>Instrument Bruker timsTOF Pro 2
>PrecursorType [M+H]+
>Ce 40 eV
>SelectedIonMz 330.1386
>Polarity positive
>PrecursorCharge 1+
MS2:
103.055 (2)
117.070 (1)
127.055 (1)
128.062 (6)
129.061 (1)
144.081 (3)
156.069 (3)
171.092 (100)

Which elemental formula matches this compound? C16H19N5OS
What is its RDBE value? 10
Output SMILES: COCCc1nsc(NCc2ccc(-n3cccn3)cc2C)n1
